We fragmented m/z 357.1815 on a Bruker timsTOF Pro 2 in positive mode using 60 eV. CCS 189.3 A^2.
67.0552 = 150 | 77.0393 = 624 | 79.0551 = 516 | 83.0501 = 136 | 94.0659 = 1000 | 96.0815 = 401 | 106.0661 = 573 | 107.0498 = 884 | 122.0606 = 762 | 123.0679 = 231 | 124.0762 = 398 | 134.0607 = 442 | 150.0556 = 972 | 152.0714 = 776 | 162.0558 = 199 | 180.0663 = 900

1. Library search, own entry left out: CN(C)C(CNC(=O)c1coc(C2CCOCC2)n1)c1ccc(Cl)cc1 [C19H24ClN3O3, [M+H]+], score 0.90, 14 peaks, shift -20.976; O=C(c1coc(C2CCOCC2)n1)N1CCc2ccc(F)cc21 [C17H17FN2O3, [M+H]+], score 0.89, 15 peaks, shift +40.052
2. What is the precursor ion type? [M+H]+
3. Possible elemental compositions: C15H27F3N2O2S (-0.9 ppm), C20H24N2O4 (+1.7 ppm), C18H26F2N2OS (+2.3 ppm), C15H33ClN2OS2 (+5.4 ppm), C16H20N8O2 (+9.3 ppm); 61 CHNOPSFCl formulas within 10 ppm
4. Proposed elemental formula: C20H24N2O4
5. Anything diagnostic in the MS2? 77.0393 = phenyl
6. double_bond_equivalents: 10
7. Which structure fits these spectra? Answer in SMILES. CC1(C)CN(C(=O)c2coc(C3CCOCC3)n2)Cc2ccccc2O1
